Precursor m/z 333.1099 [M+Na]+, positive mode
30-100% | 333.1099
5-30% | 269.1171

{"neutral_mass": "310.1205", "formula": "C19H18O4", "rdbe": "11", "class": "Benzene and substituted derivatives / Butyrophenones", "np_class": "Shikimates and Phenylpropanoids > Flavonoids", "smiles": "COc1c(C(=O)CC(OC)c2ccccc2)ccc2occc12", "name": "Ovalitenin B", "main_genus": "Pongamia", "instrument": "Orbitrap ID-X", "collision_energy": "20% (normalized)"}
